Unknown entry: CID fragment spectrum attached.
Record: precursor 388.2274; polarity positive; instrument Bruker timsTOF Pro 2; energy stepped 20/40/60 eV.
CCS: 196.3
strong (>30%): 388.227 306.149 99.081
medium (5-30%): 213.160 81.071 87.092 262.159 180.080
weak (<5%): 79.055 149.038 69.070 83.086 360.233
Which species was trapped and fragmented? [M+H]+. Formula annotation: C18H33N3O4S. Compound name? N-cyclohexyl-N-methyl-4-[(2S,4S)-4-methyloxane-2-carbonyl]piperazine-1-sulfonamide. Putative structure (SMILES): N(C)(C1CCCCC1)S(=O)(=O)N1CCN(C(=O)C2CC(C)CCO2)CC1.
